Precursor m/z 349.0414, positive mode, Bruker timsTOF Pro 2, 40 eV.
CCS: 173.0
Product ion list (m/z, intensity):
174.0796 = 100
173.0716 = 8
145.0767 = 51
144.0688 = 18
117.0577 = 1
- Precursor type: [M+H]+
- what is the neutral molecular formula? C16H13ClN2O3S
- Annotated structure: S(=O)(=O)(Nc1ccc(OC)c2cccnc12)c1ccc(Cl)cc1
